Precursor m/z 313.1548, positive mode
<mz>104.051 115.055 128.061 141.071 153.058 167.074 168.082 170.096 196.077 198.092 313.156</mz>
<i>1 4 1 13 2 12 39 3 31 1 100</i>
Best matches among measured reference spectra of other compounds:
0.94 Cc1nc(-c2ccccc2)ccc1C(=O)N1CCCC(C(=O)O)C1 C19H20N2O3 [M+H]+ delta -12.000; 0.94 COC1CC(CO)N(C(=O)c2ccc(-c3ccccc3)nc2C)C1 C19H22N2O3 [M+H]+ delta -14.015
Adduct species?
[M+H]+
Exact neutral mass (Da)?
312.1474
Give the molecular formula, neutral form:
C18H20N2O3
Calculated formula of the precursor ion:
C18H21N2O3+
Fragment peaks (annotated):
196.077 C13H10NO+, 168.082 C12H10N+, 167.074 C12H9N+
Can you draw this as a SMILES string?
Cc1nc(-c2ccccc2)ccc1C(=O)NCC(C)CC(=O)O
Instrument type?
Bruker timsTOF Pro 2
Which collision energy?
20/40/60 eV combined
CCS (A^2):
179.9
